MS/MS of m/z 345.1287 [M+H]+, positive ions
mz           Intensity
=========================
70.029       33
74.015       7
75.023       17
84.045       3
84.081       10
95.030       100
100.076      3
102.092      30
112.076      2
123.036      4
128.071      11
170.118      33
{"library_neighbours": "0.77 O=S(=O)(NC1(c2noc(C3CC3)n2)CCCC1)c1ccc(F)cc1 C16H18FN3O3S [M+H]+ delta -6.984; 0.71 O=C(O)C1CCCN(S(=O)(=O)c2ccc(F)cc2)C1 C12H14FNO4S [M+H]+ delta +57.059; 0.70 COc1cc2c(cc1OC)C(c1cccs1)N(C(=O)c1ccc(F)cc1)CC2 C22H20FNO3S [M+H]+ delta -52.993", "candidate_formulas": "C17H23Cl2FN2 (-2.4 ppm), C15H21FN2O4S (+2.4 ppm), C16H22FO5P (+7.4 ppm); 81 CHNOPSFCl formulas within 10 ppm", "formula": "C15H21FN2O4S", "precursor_ion": "C15H22FN2O4S+", "fragments": "170.118 C9H16NO2+; 102.092 C5H12NO+; 95.030 C6H4F+; 75.023 C6H3+; 70.029 C3H4NO+", "groups": "amide, sulfonamide, benzene ring, morpholine, aryl fluoride", "name": "4-fluoro-N-{4-[(2S)-2-methylmorpholin-4-yl]-4-oxobutyl}benzene-1-sulfonamide", "smiles": "CC1CN(C(=O)CCCNS(=O)(=O)c2ccc(F)cc2)CCO1", "instrument": "Bruker timsTOF Pro 2", "collision_energy": "60 eV", "ccs": "178.0"}
